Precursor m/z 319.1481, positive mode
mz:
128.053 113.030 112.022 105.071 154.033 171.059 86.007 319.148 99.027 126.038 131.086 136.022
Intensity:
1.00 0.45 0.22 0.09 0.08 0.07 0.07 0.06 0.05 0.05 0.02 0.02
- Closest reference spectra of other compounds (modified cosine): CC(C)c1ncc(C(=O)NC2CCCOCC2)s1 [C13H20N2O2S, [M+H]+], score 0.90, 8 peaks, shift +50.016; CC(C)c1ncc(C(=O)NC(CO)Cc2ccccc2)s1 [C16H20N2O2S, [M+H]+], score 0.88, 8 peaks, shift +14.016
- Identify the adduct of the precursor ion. [M+H]+
- Formula: C17H22N2O2S
- Main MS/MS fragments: 154.033 C7H8NOS+; 128.053 C6H10NS+; 113.030 C5H7NS+; 112.022 C5H6NS+; 105.071 C8H9+
- Structure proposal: Cc1ccc(CC(CO)NC(=O)c2scnc2C(C)C)cc1
- Proposed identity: N-[1-hydroxy-3-(4-methylphenyl)propan-2-yl]-4-(propan-2-yl)-1,3-thiazole-5-carboxamide
- MS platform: Bruker timsTOF Pro 2
- Collision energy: 40 eV
- Collision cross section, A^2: 176.8
